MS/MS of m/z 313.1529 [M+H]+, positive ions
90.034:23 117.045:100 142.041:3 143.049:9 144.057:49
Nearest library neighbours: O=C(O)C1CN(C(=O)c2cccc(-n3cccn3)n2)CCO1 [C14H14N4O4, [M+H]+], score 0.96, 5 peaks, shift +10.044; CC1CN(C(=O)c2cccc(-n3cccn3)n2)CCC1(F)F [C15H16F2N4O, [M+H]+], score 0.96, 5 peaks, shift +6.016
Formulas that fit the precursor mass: C14H16N8O (+2.9 ppm), C14H24F3O2P (-3.1 ppm), C10H22ClFN6O2 (-6.6 ppm); 36 CHNOPSFCl formulas within 10 ppm
Formula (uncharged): C14H16N8O
List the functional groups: amide; pyridine; pyrazole
Give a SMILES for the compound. n1c(C(=O)NC(CCC)c2nnn[nH]2)cccc1-n1cccn1
Instrument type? Bruker timsTOF Pro 2
Collision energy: 60 eV
Collision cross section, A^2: 175.9
